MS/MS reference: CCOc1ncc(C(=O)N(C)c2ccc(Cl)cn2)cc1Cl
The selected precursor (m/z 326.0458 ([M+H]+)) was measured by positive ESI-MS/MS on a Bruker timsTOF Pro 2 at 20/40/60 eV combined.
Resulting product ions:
72.984 15
99.995 7 = C4H3ClN+
111.995 11 = C5H3ClN+
127.990 30 = C5H3ClNO+
155.986 100 = C6H3ClNO2+
169.017 49 = C7H6ClN2O+
184.017 51 = C8H7ClNO2+
197.048 49 = C9H10ClN2O+
326.046 40 = C14H14Cl2N3O2+
CCS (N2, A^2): 176.2
